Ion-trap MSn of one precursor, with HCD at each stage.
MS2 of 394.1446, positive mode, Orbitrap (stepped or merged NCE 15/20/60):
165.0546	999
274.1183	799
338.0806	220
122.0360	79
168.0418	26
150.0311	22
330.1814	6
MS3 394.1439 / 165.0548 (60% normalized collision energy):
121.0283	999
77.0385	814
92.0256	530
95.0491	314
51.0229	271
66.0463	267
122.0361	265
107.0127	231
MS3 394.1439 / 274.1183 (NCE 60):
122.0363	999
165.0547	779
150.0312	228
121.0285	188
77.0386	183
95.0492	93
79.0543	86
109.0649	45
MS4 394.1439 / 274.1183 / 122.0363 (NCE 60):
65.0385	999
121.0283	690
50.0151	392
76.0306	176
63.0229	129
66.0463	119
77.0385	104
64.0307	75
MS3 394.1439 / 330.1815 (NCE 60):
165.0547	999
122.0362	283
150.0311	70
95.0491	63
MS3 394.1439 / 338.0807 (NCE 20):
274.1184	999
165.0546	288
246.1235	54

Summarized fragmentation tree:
C18H24N3O5S+, minus C9H15N3O2S gives C9H9O3+
C18H24N3O5S+, minus C4H8O2S gives C14H16N3O3+, minus C7H10N3O gives C7H6O2+
C18H24N3O5S+, minus O2S gives C18H24N3O3+
C18H24N3O5S+, minus C4H8 gives C14H16N3O5S+
Question: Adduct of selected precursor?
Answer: [M+H]+
Question: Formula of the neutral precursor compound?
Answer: C18H23N3O5S
Question: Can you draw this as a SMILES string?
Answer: COc1cccc(C(=O)Nc2c3c(nn2C(C)(C)C)CS(=O)(=O)C3)c1OC
